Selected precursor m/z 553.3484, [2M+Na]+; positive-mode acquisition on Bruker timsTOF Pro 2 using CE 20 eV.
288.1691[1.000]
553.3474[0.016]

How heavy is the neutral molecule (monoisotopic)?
265.1790
Assigned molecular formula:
C14H23N3O2
Unsaturation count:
5
